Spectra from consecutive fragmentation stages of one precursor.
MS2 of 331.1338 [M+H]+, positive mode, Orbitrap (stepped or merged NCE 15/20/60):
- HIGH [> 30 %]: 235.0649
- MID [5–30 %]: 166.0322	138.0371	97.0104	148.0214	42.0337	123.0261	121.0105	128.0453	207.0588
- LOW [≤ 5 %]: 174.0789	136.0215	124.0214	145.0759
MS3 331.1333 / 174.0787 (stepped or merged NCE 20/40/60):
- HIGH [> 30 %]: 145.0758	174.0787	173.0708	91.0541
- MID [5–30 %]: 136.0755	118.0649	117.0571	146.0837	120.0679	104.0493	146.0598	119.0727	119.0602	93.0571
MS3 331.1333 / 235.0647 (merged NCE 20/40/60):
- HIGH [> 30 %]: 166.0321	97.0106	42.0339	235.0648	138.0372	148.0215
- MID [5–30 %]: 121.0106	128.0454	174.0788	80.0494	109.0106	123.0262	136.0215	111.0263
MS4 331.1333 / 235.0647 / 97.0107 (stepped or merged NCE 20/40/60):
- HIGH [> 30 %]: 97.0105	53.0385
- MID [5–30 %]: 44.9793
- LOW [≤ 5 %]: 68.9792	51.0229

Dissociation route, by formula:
C15H19N6OS+, minus C5H8N2 gives C10H11N4OS+, minus C5H6N4O gives C5H5S+
Formula:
C15H18N6OS
In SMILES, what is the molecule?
c1(C)cc(C)n(C(CNC(=O)c2cn(C)nn2)c2cccs2)n1
